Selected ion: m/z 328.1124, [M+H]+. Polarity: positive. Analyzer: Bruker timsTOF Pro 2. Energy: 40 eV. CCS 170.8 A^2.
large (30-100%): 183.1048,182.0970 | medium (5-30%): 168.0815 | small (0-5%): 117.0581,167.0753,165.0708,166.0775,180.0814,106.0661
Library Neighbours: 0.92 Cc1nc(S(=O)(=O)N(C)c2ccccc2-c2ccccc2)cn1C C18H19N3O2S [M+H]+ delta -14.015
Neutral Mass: 327.1041
Formula: C17H17N3O2S
Groups: aniline nitrogen; sulfonamide; benzene ring; imidazole
Smiles: CN(c1ccccc1-c1ccccc1)S(=O)(=O)c1cn(C)cn1
